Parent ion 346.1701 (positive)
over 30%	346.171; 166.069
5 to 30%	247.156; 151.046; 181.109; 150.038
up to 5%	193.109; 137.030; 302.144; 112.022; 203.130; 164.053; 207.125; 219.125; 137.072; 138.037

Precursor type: [M+H]+. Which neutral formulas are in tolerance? C17H29ClNO2P (+1.1 ppm), C17H23N5OS (+1.4 ppm), C12H23F4N5S (+5.2 ppm), C19H24ClN3O (+5.9 ppm); 46 CHNOPSFCl formulas within 10 ppm. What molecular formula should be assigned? C17H23N5OS. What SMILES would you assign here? Cc1csc(C2CCCN(c3cc(N4CCOCC4)ncn3)C2)n1. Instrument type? Bruker timsTOF Pro 2. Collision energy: 20/40/60 eV combined. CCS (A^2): 182.0.
